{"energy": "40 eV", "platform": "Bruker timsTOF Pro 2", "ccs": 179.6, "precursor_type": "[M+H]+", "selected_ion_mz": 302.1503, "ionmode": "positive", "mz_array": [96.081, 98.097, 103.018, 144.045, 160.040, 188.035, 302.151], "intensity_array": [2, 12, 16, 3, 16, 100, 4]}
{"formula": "C16H19N3O3", "smiles": "CN1C(=O)c2ccc(C(=O)NCC3CCCNC3)cc2C1=O", "name": "2-methyl-1,3-dioxo-N-[(piperidin-3-yl)methyl]-2,3-dihydro-1H-isoindole-5-carboxamide"}
